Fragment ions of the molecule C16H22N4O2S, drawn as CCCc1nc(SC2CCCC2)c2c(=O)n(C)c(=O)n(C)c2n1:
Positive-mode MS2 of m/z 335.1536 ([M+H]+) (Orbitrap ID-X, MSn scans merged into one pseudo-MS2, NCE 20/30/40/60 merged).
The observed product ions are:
335.154:76[C16H23N4O2S+] 267.091:999[C11H15N4O2S+] 238.052:57[C9H10N4O2S+] 210.070:120 141.012:81 107.024:82 98.006:29 82.029:216 74.006:103 70.065:22 68.013:38
